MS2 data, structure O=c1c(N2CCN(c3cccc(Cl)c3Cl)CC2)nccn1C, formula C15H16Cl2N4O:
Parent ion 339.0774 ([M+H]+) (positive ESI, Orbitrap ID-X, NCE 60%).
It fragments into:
Peak m/z	Relative
188.0026	20
178.0974	4
171.9713	4
153.0337	37
152.0815	100
152.0259	25
151.0181	2
150.0659	3
135.0550	12
125.0706	79
124.0866	5
118.0648	10
117.0570	7
111.0550	9
99.0550	2
97.0757	19
83.0600	13
71.0601	4
56.0493	4
